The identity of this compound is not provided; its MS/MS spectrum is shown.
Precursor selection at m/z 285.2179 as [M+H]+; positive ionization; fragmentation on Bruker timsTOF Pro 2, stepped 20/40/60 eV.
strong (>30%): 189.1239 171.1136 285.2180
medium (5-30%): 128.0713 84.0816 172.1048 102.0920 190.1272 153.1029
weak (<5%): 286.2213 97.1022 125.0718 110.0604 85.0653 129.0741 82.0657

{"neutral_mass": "284.2100", "precursor_ion": "C15H29N2O3+", "fragments": "189.1239 C8H17N2O3+; 171.1136 C8H15N2O2+; 128.0713 C6H10NO2+; 102.0920 C5H12NO+; 84.0816 C5H10N+", "diagnostic_ions": "84.0816 = tetrahydropyridinium (piperidine type)", "formula": "C15H28N2O3", "rdbe": "3", "groups": "alcohol; urea; piperidine", "smiles": "C1CCN(C(=O)NCCOC2CCCCC2C)CC1O"}
